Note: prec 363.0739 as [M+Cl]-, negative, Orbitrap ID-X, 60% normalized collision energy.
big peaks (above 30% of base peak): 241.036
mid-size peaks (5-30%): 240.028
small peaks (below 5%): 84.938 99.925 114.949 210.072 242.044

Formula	C18H17FN2OS
Precursor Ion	C18H17ClFN2OS-
Fragments	241.036 C14H8FNS-; 240.028 C14H7FNS-
Smiles	CC(=O)NCCSc1c(-c2ccc(F)cc2)[nH]c2ccccc12
Name	N-[2-[[2-(4-fluorophenyl)-1H-indol-3-yl]sulfanyl]ethyl]acetamide
